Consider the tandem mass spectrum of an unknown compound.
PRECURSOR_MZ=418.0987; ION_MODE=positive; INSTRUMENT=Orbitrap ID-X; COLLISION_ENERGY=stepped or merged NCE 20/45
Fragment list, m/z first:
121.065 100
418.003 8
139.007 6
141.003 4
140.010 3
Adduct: [M+H]+
Diagnostic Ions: 121.065 = methoxybenzyl
Formula: C20H20ClN3O3S
Rdbe: 12
Smiles: N(C)C(=S)N(Cc1ccc(OC)cc1)C1CC(=O)N(c2ccc(Cl)cc2)C1=O
